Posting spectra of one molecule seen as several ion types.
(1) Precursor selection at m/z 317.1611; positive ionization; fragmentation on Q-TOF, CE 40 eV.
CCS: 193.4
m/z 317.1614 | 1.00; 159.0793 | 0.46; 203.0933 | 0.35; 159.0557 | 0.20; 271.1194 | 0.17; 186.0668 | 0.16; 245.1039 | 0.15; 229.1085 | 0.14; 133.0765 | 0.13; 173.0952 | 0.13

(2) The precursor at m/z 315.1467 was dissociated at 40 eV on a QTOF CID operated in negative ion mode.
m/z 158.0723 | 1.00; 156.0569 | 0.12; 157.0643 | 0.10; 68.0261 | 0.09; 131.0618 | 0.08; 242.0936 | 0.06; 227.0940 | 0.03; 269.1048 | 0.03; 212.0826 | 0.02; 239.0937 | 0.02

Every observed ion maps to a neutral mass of 316.1538 from 317.1611 as [M+H]+, 316.1540 from 315.1467 as [M-H]-.
{"formula": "C16H20N4O3", "fragments": "from the [M+H]+ precursor, 271.1194 C14H15N4O2+, 245.1039 C12H13N4O2+, 229.1085 C12H13N4O+, 203.0933 C10H11N4O+, 186.0668 C10H8N3O+", "smiles": "O1CC(NC(=O)c2ccc(-n3cncn3)c(C)c2)C(OCC)C1"}
